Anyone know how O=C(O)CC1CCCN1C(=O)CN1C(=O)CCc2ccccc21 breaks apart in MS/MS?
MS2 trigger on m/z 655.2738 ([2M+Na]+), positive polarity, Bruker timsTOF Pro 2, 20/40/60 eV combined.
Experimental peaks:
mz,intensity,formula
210.052,3,C11H9NNaO2+
228.064,13,C11H11NNaO3+
339.132,100,C17H20N2NaO4+
